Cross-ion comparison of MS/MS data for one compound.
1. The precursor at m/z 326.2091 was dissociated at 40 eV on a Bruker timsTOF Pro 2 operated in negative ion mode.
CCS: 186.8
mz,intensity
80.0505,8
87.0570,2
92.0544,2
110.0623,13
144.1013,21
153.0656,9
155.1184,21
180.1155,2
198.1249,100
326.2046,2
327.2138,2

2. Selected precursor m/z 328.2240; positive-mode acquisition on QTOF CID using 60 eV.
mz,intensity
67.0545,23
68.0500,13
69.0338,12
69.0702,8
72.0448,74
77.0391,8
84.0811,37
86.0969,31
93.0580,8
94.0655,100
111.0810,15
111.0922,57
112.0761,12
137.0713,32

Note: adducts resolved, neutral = 327.2164 from 326.2091 as [M-H]-; 327.2167 from 328.2240 as [M+H]+.
Q: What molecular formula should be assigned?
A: C16H29N3O4
Q: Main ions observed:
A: from the [M-H]- precursor, 198.1249 C9H16N3O2-; 155.1184 C8H15N2O-; 153.0656 C7H9N2O2-; 144.1013 C7H14NO2-; 80.0505 C5H6N-
Q: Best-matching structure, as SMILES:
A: CCC(CC)(CC(=O)O)NC(=O)C1CCN(C(=O)N(C)C)CC1
